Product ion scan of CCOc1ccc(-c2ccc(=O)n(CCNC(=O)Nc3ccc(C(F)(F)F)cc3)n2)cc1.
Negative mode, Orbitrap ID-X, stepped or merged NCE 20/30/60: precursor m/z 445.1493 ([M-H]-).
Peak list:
m/z	I(rel) [%]	Ion
160.037	100
215.081	47
186.042	24
229.058	14
41.998	9	CNO-
158.036	8
133.029	5
203.043	5
445.148	4	C22H20F3N4O3-
116.026	3
145.029	3
117.034	3
